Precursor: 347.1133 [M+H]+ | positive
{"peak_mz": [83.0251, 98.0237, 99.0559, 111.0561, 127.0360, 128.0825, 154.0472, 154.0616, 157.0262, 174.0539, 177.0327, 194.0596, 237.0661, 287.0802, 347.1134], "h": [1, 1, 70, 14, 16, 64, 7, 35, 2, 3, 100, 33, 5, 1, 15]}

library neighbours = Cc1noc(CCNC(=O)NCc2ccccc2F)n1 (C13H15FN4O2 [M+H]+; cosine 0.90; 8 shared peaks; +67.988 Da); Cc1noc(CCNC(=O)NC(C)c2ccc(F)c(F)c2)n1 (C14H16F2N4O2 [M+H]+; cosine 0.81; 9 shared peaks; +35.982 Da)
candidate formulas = C14H14F4N4O2 (+2.1 ppm), C19H17ClF2N2 (+3.4 ppm), C12H25ClFN2O2PS (+3.8 ppm), C13H20Cl2N6O (-4.5 ppm), C11H23FN2O5S2 (+8.0 ppm); 95 CHNOPSFCl formulas within 10 ppm
formula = C14H14F4N4O2
groups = urea; benzene ring; trifluoromethyl; aryl fluoride
smiles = N(CCc1nc(C)no1)C(=O)NCc1ccc(F)cc1C(F)(F)F
instrument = Bruker timsTOF Pro 2
collision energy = stepped 20/40/60 eV
ccs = 171.6
